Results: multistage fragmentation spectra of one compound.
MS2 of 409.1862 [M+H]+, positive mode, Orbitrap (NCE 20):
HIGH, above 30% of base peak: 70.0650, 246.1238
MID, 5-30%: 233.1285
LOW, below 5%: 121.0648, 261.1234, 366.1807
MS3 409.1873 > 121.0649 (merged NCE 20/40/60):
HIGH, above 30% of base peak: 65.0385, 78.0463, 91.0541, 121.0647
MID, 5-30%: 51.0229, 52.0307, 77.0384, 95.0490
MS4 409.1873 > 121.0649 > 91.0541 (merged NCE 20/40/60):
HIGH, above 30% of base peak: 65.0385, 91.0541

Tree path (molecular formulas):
C22H25N4O4+ -(C14H16N4O3)-> C8H9O+ -(CH2O)-> C7H7+
formula: C22H24N4O4
name: 2-[3-(4-METHOXYPHENYL)-1,2,4-OXADIAZOL-5-YL]-N-[(3-METHOXYPHENYL)METHYL]PYRROLIDINE-1-CARBOXAMIDE
smiles: COc1ccc(-c2noc(C3CCCN3C(=O)NCc3cccc(OC)c3)n2)cc1
